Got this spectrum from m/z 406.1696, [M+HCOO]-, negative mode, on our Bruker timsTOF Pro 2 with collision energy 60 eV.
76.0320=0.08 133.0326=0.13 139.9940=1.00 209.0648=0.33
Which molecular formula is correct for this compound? C20H27NO3S
Determine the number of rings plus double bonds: 8
What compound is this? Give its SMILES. C1CCCC1S(=O)(=O)c1ccc(C(=O)NCC2(C3CC3)CCC2)cc1
